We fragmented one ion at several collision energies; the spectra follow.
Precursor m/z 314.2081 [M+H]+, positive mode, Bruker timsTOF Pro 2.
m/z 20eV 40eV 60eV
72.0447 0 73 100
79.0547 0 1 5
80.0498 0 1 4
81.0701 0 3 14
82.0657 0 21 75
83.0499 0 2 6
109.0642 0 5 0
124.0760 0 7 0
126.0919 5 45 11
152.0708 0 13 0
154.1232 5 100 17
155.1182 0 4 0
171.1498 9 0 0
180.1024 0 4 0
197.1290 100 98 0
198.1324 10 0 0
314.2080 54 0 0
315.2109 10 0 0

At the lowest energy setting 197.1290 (C10H17N2O2+) is the base peak; at the highest, 72.0447 (C3H6NO+) is.
FRAGMENTS: 197.1290 C10H17N2O2+, 154.1232 C9H16NO+, 152.0708 C8H10NO2+, 126.0919 C7H12NO+, 82.0657 C5H8N+, 81.0701 C6H9+, 72.0447 C3H6NO+
FORMULA: C15H27N3O4
SMILES: CN(C)C(=O)CC1CCN(C(=O)NCC2COCCO2)CC1
